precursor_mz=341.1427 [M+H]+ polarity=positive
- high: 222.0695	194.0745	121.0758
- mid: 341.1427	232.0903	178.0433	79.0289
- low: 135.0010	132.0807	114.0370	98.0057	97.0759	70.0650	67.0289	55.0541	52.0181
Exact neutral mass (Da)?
340.1358
Which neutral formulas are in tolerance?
C18H20N4OS (-1.1 ppm), C12H23Cl2FN6 (+2.6 ppm), C14H23ClF2N2O3 (-3.2 ppm), C15H21FN4O2S (-4.4 ppm); 29 CHNOPSFCl formulas within 5 ppm
Molecular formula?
C18H20N4OS
Any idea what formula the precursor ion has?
C18H21N4OS+
What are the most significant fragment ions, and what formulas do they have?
222.0695 C10H12N3OS+; 194.0745 C9H12N3S+; 178.0433 C8H8N3S+; 79.0289 C4H3N2+; 55.0541 C4H7+
Rings/DBs:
11
Detected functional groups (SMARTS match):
amide, thioether, benzene ring, pyrrolidine, pyrimidine
Enter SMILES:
O=C(CSc1cc(N2CCCC2)ncn1)N1CCc2ccccc21
Which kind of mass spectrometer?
Orbitrap ID-X, MSn scans merged into one pseudo-MS2
Which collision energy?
NCE 20/30/40/60 merged
